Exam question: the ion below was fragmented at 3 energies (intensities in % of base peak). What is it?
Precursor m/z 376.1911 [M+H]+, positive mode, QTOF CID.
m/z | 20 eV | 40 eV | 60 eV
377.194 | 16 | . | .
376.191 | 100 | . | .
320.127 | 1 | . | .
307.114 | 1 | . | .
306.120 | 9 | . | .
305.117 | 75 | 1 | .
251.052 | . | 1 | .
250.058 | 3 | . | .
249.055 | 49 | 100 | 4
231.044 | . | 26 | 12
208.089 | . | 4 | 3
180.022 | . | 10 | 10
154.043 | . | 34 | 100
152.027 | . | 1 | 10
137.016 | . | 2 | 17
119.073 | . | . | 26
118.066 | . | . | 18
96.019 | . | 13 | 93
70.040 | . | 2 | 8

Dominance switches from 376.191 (C19H27ClN5O+) to 154.043 (C8H9ClN+) across the collision energy range.
1. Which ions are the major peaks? 305.117 C15H18ClN4O+; 249.055 C11H10ClN4O+; 231.044 C11H8ClN4+; 154.043 C8H9ClN+; 137.016 C8H6Cl+; 119.073 C8H9N+; 118.066 C8H8N+; 96.019 C3H2N3O+
2. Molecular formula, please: C19H26ClN5O
3. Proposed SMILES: CC(C)(C)n1cnc(C(=O)NCC(c2cccc(Cl)c2)N2CCCC2)n1
